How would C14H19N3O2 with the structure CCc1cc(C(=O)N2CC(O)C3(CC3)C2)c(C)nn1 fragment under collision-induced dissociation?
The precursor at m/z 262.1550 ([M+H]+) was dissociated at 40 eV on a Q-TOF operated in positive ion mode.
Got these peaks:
mz <- c(93.045, 94.053, 94.066, 95.062, 96.045, 107.061, 108.069, 112.076, 121.077, 122.048, 122.084, 123.092, 149.071, 151.087, 178.098, 262.156)
h <- c(25, 20, 9, 6, 15, 10, 18, 4, 47, 10, 54, 100, 38, 96, 31, 18)
Ion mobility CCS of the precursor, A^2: 165.2
